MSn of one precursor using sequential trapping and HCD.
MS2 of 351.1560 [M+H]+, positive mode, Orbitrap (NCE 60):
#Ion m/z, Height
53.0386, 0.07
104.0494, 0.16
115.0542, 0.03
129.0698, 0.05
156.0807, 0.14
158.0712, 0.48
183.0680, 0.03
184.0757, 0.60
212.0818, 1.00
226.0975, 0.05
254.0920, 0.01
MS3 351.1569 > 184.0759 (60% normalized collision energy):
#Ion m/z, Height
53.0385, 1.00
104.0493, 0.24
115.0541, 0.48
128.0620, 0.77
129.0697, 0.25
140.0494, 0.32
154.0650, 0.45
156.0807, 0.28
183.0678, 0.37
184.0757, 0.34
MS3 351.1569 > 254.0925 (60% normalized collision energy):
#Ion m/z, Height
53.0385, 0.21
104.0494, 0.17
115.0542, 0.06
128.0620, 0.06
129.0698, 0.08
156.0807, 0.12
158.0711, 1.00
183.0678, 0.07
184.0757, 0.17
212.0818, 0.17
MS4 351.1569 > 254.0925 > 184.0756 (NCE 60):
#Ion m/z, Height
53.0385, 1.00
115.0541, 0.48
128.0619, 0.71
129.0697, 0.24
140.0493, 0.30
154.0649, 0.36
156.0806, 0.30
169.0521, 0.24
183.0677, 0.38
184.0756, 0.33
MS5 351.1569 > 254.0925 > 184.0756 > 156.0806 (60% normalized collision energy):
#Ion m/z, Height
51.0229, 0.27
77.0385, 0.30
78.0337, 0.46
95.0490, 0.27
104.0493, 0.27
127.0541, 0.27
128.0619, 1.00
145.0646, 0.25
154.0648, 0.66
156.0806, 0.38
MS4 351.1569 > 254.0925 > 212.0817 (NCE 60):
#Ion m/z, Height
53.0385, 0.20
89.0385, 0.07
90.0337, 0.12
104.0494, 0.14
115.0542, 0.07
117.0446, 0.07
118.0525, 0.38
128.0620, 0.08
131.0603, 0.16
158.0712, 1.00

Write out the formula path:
C18H19N6O2+ -(C4H7N3)-> C14H12N3O2+ -(C2H2O)-> C12H10N3O+
Question: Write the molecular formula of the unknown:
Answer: C18H18N6O2
Question: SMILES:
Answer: c1ccc2c(c1)[nH]n1c(=O)c(CCC(=O)Nc3cnn(C)c3)c(C)nc21
Question: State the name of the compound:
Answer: EiM08-38283
